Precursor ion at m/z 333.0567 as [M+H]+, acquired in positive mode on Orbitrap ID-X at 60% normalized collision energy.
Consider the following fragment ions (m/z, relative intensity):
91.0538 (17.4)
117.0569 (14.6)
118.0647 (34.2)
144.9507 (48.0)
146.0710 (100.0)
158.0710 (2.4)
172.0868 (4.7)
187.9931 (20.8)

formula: C15H13ClN4OS
smiles: O=C(NCCn1ccc(-c2ccncc2)n1)c1ccc(Cl)s1
